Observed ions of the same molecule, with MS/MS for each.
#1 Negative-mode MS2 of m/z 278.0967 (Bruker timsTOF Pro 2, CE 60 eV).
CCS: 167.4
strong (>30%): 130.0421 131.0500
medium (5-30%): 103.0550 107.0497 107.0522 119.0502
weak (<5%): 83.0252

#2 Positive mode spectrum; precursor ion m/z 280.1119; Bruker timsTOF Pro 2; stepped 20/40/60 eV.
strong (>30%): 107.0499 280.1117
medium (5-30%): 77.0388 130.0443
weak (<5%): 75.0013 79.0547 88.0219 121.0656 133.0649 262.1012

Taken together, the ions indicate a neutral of 279.1040 from 278.0967 as [M-H]-; 279.1046 from 280.1119 as [M+H]+.
Question: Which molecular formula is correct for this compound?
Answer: C13H17N3O2S
Question: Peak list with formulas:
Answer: from the [M+H]+ precursor, 130.0443 C4H8N3S+, 107.0499 C7H7O+, 77.0388 C6H5+
Question: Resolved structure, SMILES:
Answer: CCc1nsc(NC(CO)Cc2ccc(O)cc2)n1
